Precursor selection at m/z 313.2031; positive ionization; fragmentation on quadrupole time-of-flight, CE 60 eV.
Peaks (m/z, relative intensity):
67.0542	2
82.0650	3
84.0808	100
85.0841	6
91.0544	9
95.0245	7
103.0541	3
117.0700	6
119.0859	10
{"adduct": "[M+H]+", "neutral_mass": "312.1950", "precursor_ion": "C18H25N4O+", "fragments": "119.0859 C9H11+; 117.0700 C9H9+; 95.0245 C4H3N2O+; 91.0544 C7H7+; 84.0808 C5H10N+; 82.0650 C5H8N+", "diagnostic_ions": "91.0544 = benzyl/tropylium; 84.0808 = tetrahydropyridinium (piperidine type)", "formula": "C18H24N4O", "rdbe": "9", "groups": "amide, secondary amine, benzene ring, piperidine, pyrazole", "smiles": "Cc1ccccc1C(C)NC(=O)c1ccn(C2CCCNC2)n1"}
